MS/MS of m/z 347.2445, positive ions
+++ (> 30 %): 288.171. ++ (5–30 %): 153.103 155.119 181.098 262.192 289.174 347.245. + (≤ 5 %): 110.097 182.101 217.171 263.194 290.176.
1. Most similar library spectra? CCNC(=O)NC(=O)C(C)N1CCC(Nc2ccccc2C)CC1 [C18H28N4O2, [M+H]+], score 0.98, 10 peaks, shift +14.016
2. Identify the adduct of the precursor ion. [M+H]+
3. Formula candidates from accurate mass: C19H30N4O2 (+1.0 ppm), C12H27FN10O (+5.5 ppm), C16H34N4O2S (-8.7 ppm); 16 CHNOPSFCl formulas within 10 ppm
4. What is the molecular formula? C19H30N4O2
5. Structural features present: amide; imide; tertiary amine; aniline nitrogen; urea; benzene ring; piperidine
6. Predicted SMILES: Cc1ccccc1NC1CCN(C(C)C(=O)NC(=O)NC(C)C)CC1
7. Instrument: Bruker timsTOF Pro 2
8. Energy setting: 20 eV
9. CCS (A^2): 193.6
